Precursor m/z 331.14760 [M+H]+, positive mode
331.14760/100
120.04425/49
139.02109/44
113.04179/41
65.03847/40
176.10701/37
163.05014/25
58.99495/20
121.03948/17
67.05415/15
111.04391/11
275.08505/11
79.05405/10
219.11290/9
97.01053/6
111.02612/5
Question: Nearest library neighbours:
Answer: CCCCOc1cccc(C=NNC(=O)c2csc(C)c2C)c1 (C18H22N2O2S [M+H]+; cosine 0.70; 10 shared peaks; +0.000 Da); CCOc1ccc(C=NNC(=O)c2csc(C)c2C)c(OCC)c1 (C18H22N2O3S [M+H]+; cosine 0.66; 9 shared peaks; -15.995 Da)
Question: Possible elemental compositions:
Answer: C18H22N2O2S (+0.4 ppm), C8H20F2N8O2S (+1.6 ppm), C16H24FO4P (+2.1 ppm), C10H26N4O4S2 (+2.4 ppm), C15H23FN2O3S (-3.1 ppm); 28 CHNOPSFCl formulas within 5 ppm
Question: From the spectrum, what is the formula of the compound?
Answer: C18H22N2O2S
Question: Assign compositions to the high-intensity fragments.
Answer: 139.02109 C7H7OS+; 120.04425 C7H6NO+; 113.04179 C6H9S+
Question: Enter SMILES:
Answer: Cc1scc(C(=O)NN=Cc2ccc(OCC(C)C)cc2)c1C
Question: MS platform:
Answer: Orbitrap ID-X, MSn scans merged into one pseudo-MS2
Question: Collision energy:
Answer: stepped or merged NCE 20/30/40/60
